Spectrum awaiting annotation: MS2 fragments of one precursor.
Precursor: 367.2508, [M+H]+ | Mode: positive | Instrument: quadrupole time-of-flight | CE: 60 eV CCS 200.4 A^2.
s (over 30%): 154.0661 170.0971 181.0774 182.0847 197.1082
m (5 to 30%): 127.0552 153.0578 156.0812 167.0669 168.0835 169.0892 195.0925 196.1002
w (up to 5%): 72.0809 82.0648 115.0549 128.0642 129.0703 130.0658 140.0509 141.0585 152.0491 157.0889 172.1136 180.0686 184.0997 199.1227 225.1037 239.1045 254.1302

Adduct [M+H]+ -> M = 367.2508 - 1.0073 = 366.2435 Da
formula_candidates=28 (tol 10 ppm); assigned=C22H30N4O; error=+4.3 ppm; rdbe=10
Can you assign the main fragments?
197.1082 C13H13N2+, loss of C9H18N2O
196.1002 C13H12N2+, loss of C9H19N2O
182.0847 C12H10N2+, loss of C10H21N2O
181.0774 C12H9N2+, loss of C10H22N2O
154.0661 C11H8N+, loss of C11H23N3O
Match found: C22H30N4O / CCN(C)CC1CCN(C(=O)c2cncc(-c3ccc(N(C)C)cc3)c2)C1
